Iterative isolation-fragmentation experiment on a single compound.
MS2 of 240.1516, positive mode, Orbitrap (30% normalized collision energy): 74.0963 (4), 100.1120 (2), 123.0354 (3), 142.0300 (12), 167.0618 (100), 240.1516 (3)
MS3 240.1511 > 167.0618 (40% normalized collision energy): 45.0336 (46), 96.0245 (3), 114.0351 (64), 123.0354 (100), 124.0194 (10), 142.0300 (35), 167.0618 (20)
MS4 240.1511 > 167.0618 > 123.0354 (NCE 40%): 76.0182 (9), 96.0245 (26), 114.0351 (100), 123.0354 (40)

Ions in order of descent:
C12H19FN3O+ -(C4H11N)-> C8H8FN2O+ -(C2H4O)-> C6H4FN2+
Adduct	[M+H]+
Formula	C12H18FN3O
Smiles	C(CNC(=O)c1ccc(F)cn1)N(CC)CC
Name	Melanin probe-1
